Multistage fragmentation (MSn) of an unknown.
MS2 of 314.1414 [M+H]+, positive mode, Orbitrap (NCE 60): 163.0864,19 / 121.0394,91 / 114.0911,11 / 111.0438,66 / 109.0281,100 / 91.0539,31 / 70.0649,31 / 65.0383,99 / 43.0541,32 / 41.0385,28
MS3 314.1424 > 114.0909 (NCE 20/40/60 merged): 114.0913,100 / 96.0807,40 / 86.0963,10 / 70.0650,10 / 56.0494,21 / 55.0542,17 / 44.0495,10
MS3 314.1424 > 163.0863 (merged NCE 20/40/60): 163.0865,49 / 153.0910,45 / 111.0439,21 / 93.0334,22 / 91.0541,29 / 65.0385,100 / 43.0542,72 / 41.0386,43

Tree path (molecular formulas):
C15H24NO4S+ -(C9H12O3S)-> C6H12NO+
Formula: C15H23NO4S
Smiles: CCCOc1ccc(S(=O)(=O)N2CC(C)OC(C)C2)cc1
